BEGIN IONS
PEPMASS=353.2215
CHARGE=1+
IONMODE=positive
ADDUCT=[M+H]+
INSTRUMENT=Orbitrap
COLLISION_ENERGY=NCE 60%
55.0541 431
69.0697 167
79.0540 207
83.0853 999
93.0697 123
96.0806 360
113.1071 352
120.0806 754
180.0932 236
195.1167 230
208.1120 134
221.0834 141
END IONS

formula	C22H28N2O2
smiles	Cc1ccc(C(O)(C(=O)NNC2CCCCC2)c2ccc(C)cc2)cc1
